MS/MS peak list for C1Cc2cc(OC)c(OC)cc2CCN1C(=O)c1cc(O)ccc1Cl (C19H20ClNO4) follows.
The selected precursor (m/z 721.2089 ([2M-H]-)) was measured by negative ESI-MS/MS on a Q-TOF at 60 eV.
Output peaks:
174.055 (5, C10H8NO2-), 294.076 (9, C17H12NO4-), 308.092 (9, C18H14NO4-), 360.100 (100, C19H19ClNO4-)
Collision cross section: 258.8
